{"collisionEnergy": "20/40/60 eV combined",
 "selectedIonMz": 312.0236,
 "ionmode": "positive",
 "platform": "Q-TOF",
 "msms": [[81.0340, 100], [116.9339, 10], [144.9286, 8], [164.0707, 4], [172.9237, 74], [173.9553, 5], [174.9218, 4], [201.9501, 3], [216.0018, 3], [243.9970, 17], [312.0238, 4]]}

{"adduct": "[M+H]+", "formula": "C13H14BrNO3", "smiles": "CC(C)N(Cc1ccco1)C(=O)c1coc(Br)c1"}
